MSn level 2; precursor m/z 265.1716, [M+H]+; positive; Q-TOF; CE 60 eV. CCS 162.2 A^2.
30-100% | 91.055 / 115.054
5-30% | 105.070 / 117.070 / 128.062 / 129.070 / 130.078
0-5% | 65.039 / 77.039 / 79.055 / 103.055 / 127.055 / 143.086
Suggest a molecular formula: C15H21FN2O. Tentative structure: O=C(NCCCF)N1CCC(Cc2ccccc2)C1.
